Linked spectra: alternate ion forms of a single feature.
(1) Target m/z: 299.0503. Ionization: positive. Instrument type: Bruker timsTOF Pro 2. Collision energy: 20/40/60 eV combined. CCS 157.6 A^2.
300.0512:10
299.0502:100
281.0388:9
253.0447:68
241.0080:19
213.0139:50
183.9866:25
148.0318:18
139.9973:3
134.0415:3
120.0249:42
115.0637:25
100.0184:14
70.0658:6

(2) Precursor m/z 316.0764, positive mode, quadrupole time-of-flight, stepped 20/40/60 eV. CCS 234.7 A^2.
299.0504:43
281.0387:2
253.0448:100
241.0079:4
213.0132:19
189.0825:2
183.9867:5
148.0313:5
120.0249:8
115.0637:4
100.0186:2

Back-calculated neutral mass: 298.0430 from 299.0503 as [M+H]+; 298.0426 from 316.0764 as [M+NH4]+.
formula: C12H11FN2O4S
fragments: from the [M+H]+ precursor, 253.0447 C11H10FN2O2S+; 213.0139 C8H6FN2O2S+; 183.9866 C7H3FNO2S+; 120.0249 C7H3FN+; 115.0637 C5H9NO2+
smiles: C=CCN(CC(=O)O)S(=O)(=O)c1cccc(F)c1C#N
name: 2-[N-(prop-2-en-1-yl)-2-cyano-3-fluorobenzenesulfonamido]acetic acid
